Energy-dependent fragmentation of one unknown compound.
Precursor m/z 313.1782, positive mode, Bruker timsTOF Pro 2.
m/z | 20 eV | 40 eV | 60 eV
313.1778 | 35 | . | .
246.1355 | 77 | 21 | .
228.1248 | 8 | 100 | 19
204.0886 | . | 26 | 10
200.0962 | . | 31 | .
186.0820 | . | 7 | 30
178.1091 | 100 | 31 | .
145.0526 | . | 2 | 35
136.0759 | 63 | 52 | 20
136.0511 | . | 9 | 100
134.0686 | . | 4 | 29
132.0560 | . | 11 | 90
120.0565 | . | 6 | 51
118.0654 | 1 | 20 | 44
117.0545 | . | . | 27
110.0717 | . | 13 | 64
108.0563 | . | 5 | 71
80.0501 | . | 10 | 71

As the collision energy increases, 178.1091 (C8H12N5+) gives way to 136.0511 (C6H6N3O+) as the dominant ion.
ADDUCT: [M+H]+
FRAGMENTS: 246.1355 C12H16N5O+; 228.1248 C12H14N5+; 204.0886 C9H10N5O+; 178.1091 C8H12N5+; 145.0526 C7H5N4+; 136.0759 C8H10NO+; 136.0511 C6H6N3O+; 132.0560 C7H6N3+
FORMULA: C16H20N6O
SMILES: Cn1cc(-c2nn(C)cc2NC(=O)CCCn2cccc2)cn1
